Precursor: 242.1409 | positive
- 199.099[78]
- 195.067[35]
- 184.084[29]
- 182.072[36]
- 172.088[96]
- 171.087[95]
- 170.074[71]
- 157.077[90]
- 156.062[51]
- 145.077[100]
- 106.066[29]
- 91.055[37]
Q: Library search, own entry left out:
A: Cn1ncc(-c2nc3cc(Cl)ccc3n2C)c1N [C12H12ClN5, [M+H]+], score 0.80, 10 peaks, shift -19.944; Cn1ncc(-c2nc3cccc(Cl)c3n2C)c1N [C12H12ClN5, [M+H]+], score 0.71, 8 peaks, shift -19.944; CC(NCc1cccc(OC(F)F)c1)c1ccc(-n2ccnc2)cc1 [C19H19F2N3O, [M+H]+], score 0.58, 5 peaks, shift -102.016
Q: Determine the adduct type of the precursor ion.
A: [M+H]+
Q: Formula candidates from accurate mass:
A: C13H15N5 (+3.6 ppm), C7H17F2N5O2 (-5.8 ppm), C8H21FN3O2P (-8.0 ppm), C9H21ClFN3O (-8.7 ppm), C12H19NO4 (+9.2 ppm); 8 CHNOPSFCl formulas within 10 ppm
Q: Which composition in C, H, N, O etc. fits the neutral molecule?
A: C13H15N5
Q: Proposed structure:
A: Cc1cccc2nc(-c3cnn(C)c3N)n(C)c12
Q: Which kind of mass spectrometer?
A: Bruker timsTOF Pro 2
Q: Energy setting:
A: 60 eV
